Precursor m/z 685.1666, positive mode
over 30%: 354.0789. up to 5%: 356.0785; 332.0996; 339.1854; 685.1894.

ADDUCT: [2M+Na]+
FORMULA: C17H17NO4S
INSTRUMENT: Bruker timsTOF Pro 2
COLLISION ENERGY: 20 eV
CCS: 232.0
